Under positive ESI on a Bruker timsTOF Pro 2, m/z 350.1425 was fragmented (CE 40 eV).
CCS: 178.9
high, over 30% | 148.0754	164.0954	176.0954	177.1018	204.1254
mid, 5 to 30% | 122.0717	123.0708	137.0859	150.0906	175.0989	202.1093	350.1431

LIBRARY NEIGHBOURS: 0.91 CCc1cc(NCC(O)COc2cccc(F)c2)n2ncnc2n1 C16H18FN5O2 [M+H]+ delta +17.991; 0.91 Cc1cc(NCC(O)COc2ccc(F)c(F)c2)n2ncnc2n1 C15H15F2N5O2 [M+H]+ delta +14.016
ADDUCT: [M+H]+
FORMULA: C16H17F2N5O2
SMILES: CCc1cc(NCC(O)COc2ccc(F)c(F)c2)n2ncnc2n1
